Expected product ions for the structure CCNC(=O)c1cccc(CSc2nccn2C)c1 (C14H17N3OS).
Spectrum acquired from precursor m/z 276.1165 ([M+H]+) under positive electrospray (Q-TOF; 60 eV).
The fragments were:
m/z | 65.0388 | 77.0386 | 89.0389 | 90.0466 | 91.0543 | 106.0647 | 119.0494 | 121.0107
Relative intensity | 12 | 6 | 7 | 12 | 100 | 5 | 13 | 9
annotation | - | C6H5+ | C7H5+ | C7H6+ | C7H7+ | C7H8N+ | C8H7O+ | C7H5S+
